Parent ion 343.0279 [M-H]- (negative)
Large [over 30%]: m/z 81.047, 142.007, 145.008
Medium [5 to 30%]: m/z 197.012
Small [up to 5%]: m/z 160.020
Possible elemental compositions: C12H10ClF5N2O2 (+0.2 ppm), C12H13ClN4O4S (+1.7 ppm), C15H10Cl2N6 (+2.3 ppm); 128 CHNOPSFCl formulas within 10 ppm. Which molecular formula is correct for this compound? C12H13ClN4O4S. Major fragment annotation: 145.008 C4H5N2O2S-, 142.007 C6H5ClNO-, 81.047 C4H5N2-. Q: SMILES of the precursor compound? Cn1cnc(S(=O)(=O)NCC(=O)Nc2ccc(Cl)cc2O)c1. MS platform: Bruker timsTOF Pro 2. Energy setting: 40 eV. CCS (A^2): 173.3.
